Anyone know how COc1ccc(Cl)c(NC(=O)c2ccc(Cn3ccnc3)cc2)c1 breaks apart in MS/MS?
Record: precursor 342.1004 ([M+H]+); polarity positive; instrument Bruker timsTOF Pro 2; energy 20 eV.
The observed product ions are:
#Ion m/z, intensity, assignment
118.042, 2, 
119.049, 51, C8H7O+
238.086, 5, C15H12NO2+
239.094, 26, 
246.067, 2, 
274.063, 46, C15H13ClNO2+
342.101, 100, C18H17ClN3O2+
Collision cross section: 193.6
